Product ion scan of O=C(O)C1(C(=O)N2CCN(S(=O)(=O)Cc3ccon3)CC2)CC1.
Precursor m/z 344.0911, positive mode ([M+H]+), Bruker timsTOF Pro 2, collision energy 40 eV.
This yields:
- INTENSE (>30%): 180.0899 [C9H12N2O2+],113.0238 [C5H5O3+],95.0132 [C5H3O2+],87.0920 [C4H11N2+],258.0551 [C9H12N3O4S+],84.0687 [C4H8N2+]
- MODERATE (5-30%): 85.0764 [C4H9N2+],125.0715 [C6H9N2O+],152.0950 [C8H12N2O+],163.0865 [C9H11N2O+],83.0612 [C4H7N2+],232.0756 [C8H14N3O3S+],82.0292 [C4H4NO+],97.0290 [C5H5O2+],86.0840 [C4H10N2+],162.0789 [C9H10N2O+],112.0640 [C5H8N2O+],194.0922,99.0919
- FAINT (<5%): 244.1102
